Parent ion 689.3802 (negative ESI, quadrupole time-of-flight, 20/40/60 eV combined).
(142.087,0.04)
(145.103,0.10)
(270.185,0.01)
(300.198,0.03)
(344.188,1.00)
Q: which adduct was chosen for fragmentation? [2M-H]-
Elemental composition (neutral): C20H27NO4
Annotated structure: CC1CC(C(=O)N2CCC(Cc3ccccc3C(=O)O)CC2)CCO1
